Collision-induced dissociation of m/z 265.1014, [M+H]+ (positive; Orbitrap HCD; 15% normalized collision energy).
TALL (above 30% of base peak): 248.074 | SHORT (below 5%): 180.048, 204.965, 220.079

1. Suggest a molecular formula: C13H16N2O2S
2. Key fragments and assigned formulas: 248.074 C13H14NO2S+
3. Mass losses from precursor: H3N (ammonia) to 248.074
4. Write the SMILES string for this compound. NC(=O)c1c(NC(=O)C2CC2)sc2c1CCCC2
